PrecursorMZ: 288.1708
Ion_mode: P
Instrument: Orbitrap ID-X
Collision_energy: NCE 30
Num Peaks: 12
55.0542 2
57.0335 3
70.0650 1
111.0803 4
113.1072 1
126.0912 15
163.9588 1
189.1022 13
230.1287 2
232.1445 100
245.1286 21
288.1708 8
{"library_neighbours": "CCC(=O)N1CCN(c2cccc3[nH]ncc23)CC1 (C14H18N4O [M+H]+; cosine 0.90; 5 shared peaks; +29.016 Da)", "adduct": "[M+H]+", "formula": "C16H21N3O2", "fragments": "245.1286 C14H17N2O2+; 232.1445 C13H18N3O+; 189.1022 C11H13N2O+; 126.0912 C7H12NO+; 111.0803 C7H11O+", "smiles": "CCC(=O)N1CCN(CCOc2ccccc2C#N)CC1"}
